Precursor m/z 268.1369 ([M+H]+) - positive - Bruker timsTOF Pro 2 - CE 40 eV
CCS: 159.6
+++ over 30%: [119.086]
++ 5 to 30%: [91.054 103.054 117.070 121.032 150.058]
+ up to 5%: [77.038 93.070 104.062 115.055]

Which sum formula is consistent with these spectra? C14H21NO2S
Translate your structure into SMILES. Cc1cccc(C(C)N2CCCS(=O)(=O)CC2)c1
What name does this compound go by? 4-[1-(3-methylphenyl)ethyl]-1lambda6,4-thiazepane-1,1-dione
